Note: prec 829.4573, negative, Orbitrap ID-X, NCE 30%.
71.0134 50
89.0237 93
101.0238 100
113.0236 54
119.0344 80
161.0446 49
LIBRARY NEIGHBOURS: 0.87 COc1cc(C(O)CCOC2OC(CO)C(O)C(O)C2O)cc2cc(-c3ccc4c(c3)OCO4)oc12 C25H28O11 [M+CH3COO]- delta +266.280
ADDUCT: [M+HCOO]-
FORMULA: C41H68O14
DIAGNOSTIC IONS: 113.0236 = hexuronic-acid or hexose ring fragment
GROUPS: alcohol; glycoside; steroid-type tetracycle
NAME: Astragaloside IV
SMILES: CC(C)(O)C1CCC(C)(C2C(O)CC3(C)C4CC(OC5OC(CO)C(O)C(O)C5O)C5C(C)(C)C(OC6OCC(O)C(O)C6O)CCC56CC46CCC23C)O1
MAIN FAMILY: Fabaceae
